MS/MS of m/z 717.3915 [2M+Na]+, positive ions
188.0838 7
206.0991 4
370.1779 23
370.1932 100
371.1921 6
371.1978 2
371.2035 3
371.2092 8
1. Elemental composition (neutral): C19H26FN3O2
2. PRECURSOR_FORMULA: C38H52F2N6NaO4+
3. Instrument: Bruker timsTOF Pro 2
4. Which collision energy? 60 eV
5. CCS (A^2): 256.6
